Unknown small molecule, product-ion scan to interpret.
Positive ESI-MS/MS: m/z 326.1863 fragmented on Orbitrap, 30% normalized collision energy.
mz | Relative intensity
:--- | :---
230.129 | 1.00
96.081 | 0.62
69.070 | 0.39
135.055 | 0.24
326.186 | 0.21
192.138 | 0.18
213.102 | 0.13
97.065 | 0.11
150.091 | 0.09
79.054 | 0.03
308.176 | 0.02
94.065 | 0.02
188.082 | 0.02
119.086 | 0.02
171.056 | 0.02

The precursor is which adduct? [M+H]+. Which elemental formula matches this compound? C19H23N3O2. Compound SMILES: O=C(C1CCCC1)N1CC2CCC2(Nc2nc3ccccc3o2)C1.
